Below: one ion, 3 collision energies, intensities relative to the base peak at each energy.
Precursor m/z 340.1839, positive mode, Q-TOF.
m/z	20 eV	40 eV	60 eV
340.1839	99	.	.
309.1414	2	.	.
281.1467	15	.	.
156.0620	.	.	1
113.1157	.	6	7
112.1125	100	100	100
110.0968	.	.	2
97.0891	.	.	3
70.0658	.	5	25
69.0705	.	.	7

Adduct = [M+H]+
Fragments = 281.1467 C15H19F2N2O+, 112.1125 C7H14N+, 70.0658 C4H8N+
Formula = C17H23F2N3O2
Smiles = C(C(=O)NC(C(=O)NC)c1ccc(F)c(F)c1)N1CCC(C)CC1
